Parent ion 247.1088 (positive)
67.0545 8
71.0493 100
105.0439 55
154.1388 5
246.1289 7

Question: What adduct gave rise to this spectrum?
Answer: [M+H]+
Question: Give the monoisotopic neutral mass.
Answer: 246.1004
Question: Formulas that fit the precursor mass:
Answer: C10H15FN2O4 (-0.3 ppm), C8H17F3N2OS (+0.6 ppm), C11H19O4P (-2.3 ppm), C12H19ClO3 (-3.0 ppm), C13H14N2O3 (+4.4 ppm); 16 CHNOPSFCl formulas within 10 ppm
Question: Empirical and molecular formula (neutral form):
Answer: C13H14N2O3
Question: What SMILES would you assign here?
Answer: N#Cc1ccc(O)c(NC(=O)CC2CCCO2)c1
Question: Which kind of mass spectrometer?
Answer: Bruker timsTOF Pro 2
Question: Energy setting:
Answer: stepped 20/40/60 eV
